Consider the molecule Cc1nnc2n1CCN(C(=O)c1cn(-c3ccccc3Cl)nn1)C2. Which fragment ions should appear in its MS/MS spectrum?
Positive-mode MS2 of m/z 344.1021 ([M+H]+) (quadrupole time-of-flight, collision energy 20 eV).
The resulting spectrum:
MZ = [137.0827,139.0986,164.0269,165.0776,178.0061,180.0216,189.0779,221.0481,274.0866,316.0975,344.1025]
intensity = [13,14,6,6,15,13,5,7,19,25,100]
CCS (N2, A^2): 185.4
